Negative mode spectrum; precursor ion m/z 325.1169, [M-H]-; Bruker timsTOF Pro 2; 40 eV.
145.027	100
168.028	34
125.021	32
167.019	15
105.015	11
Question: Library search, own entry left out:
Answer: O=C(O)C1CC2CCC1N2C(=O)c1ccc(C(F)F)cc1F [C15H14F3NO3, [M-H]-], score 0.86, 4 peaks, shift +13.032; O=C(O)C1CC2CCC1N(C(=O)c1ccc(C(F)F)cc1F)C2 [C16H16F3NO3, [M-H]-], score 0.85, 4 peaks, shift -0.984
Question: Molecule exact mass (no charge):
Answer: 326.1242
Question: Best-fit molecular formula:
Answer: C16H17F3N2O2
Question: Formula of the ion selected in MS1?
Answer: C16H16F3N2O2-
Question: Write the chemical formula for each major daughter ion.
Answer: 167.019 C8H3F2NO-; 145.027 C7H4F3-; 125.021 C7H3F2-; 105.015 C7H2F-
Question: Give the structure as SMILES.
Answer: O=C(Cc1cc(F)c(F)cc1F)NC1CCC(=O)NC1C1CC1
Question: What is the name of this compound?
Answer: N-[(2S,3R)-2-cyclopropyl-6-oxopiperidin-3-yl]-2-(2,4,5-trifluorophenyl)acetamide
